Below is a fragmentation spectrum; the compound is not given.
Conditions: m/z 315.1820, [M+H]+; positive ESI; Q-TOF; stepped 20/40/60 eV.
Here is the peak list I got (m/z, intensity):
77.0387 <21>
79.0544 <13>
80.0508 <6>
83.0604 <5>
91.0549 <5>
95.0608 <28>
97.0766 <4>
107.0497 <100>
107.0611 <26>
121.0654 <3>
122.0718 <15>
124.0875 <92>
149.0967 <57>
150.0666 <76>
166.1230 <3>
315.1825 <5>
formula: C17H22N4O2
smiles: Cc1nccc(CNC(=O)NCc2ccccc2OC(C)C)n1
